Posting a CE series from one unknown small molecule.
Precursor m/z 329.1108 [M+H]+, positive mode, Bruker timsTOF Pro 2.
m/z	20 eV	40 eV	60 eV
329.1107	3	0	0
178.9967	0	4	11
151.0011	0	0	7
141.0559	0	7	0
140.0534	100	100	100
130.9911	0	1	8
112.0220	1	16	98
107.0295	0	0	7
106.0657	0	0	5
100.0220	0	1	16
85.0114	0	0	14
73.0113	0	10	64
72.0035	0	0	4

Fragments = 140.0534 C7H10NS+; 112.0220 C5H6NS+; 100.0220 C4H6NS+
Formula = C13H20N4O2S2
Smiles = CCC(NS(=O)(=O)c1cnn(C(C)C)c1)c1ncc(C)s1
